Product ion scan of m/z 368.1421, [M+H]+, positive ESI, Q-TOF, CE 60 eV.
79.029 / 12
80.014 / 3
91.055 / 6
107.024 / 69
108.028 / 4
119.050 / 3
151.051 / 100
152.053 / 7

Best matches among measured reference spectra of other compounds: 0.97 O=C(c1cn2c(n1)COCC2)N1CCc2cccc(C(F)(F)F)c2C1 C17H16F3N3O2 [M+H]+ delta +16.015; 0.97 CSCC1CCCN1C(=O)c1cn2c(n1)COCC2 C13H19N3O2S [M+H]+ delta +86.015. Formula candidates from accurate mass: C17H19F2N3O4 (+1.3 ppm), C16H17N9S (+5.6 ppm), C15H18F5N3O2 (+7.9 ppm); 88 CHNOPSFCl formulas within 10 ppm. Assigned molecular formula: C17H19F2N3O4. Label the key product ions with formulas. 151.051 C7H7N2O2+, 107.024 C5H3N2O+, 91.055 C7H7+, 80.014 C4H2NO+, 79.029 C4H3N2+. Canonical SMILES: COc1ccc(CCNC(=O)c2cn3c(n2)COCC3)cc1OC(F)F.
